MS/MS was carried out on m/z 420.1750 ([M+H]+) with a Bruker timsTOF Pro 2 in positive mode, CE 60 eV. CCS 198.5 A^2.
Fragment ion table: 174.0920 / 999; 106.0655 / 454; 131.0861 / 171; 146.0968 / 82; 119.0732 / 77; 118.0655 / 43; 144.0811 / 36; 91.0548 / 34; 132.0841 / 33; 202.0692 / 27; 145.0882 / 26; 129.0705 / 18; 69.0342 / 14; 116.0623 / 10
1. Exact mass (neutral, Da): 419.1667
2. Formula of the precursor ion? C24H26N3O2S+
3. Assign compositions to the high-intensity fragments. 174.0920 C11H12NO+; 131.0861 C10H11+; 106.0655 C7H8N+
4. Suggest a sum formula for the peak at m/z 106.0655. C7H8N+
5. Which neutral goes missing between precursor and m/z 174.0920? C13H14N2OS
6. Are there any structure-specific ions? 91.0548 = benzyl/tropylium
7. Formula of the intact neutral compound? C24H25N3O2S
8. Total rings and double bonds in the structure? 14
9. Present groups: amide, lactam, benzene ring, thiazole
10. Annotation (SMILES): Cc1ccc(-c2nc(CC(=O)NCc3ccc(N4CCCC4=O)cc3)cs2)c(C)c1
11. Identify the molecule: 2-[2-(2,4-dimethylphenyl)-1,3-thiazol-4-yl]-N-{[4-(2-oxopyrrolidin-1-yl)phenyl]methyl}acetamide
